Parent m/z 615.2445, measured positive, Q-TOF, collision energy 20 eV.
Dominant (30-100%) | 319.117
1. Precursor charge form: [2M+Na]+
2. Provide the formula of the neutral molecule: C16H16N4O2
3. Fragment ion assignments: 319.117 C16H16N4NaO2+
4. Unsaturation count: 11
